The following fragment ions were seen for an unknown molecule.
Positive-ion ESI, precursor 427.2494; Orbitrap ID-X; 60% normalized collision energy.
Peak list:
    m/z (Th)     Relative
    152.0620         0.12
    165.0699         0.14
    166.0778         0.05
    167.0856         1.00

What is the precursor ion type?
[M+H]+
What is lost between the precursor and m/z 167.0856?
C14H20N4O
Suggest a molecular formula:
C27H30N4O
What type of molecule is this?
Benzene and substituted derivatives / Diphenylmethanes
Functional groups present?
tertiary amine; benzene ring; piperazine; imidazole
Please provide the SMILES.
O=c1[nH]c2ccccc2n1CCCN1CCN(C(c2ccccc2)c2ccccc2)CC1
Which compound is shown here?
oxatomide
